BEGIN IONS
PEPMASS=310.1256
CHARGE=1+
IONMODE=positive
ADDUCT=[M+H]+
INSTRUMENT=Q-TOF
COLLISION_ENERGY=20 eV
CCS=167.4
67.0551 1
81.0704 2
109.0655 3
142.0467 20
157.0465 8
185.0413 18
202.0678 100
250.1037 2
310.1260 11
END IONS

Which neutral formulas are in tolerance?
C16H17F2NO3 (+2.2 ppm), C11H17F6NO2 (+6.4 ppm), C13H21F2NO3S (-8.7 ppm), C11H15F4N5O (-9.5 ppm), C22H15NO (+9.6 ppm); 33 CHNOPSFCl formulas within 10 ppm
Write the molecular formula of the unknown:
C16H17F2NO3
Which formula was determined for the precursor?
C16H18F2NO3+
Fragment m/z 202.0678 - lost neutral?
C7H8O
What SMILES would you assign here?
COC(=O)C(NC(=O)CC1C=CCC1)c1cc(F)ccc1F
